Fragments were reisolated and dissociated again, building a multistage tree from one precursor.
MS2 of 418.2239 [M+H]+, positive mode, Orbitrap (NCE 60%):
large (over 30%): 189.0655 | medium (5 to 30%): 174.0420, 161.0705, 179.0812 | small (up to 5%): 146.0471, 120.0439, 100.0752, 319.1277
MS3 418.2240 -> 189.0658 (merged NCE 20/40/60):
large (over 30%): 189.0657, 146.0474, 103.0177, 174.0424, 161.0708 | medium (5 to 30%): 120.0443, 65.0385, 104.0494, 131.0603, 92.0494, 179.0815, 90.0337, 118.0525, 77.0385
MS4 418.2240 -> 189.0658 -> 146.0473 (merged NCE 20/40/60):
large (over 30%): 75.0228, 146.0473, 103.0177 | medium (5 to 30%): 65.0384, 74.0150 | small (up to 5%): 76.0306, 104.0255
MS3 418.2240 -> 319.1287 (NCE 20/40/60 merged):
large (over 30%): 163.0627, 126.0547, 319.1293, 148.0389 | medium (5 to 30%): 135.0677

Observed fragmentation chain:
C24H28N5O2+ -(C14H19N3)-> C10H9N2O2+ -(C2H3O)-> C8H6N2O+
formula: C24H27N5O2
smiles: COc1c2ccc(C(=O)N3CC(n4c(C(C)(C)C)nc5ccccc54)C3)cc2nn1C
